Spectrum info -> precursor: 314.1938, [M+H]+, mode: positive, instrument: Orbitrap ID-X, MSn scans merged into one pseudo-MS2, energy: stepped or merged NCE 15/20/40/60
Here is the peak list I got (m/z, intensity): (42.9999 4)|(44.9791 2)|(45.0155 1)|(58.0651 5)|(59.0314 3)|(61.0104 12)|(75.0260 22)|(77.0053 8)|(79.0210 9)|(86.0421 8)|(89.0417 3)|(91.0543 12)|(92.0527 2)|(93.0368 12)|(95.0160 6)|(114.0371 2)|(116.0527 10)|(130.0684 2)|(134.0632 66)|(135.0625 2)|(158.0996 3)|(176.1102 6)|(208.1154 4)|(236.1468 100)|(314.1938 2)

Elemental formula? C19H27NOSi. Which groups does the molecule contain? primary amine, benzene ring. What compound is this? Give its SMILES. CC(C)(C)[Si](OCCCN)(c1ccccc1)c1ccccc1.
